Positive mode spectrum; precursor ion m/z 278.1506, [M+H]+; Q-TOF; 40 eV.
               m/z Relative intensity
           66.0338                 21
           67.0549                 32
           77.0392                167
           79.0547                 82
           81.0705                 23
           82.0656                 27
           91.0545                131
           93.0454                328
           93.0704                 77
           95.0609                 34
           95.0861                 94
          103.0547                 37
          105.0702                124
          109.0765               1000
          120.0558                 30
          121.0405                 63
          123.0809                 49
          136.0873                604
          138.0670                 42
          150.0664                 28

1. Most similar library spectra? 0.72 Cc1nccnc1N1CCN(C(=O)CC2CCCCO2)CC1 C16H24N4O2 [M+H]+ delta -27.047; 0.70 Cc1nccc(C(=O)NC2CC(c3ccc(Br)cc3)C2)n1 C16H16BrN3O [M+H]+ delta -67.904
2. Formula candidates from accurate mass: C14H19N3O3 (+2.5 ppm), C13H24ClNO3 (-4.1 ppm), C12H16FN7 (-6.5 ppm); 12 CHNOPSFCl formulas within 10 ppm
3. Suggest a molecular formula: C14H19N3O3
4. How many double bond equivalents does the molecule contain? 7
5. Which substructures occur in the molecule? amide; alcohol; pyrimidine
6. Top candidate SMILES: Cc1cc(C(=O)NC2CC(O)C23CCOCC3)ncn1
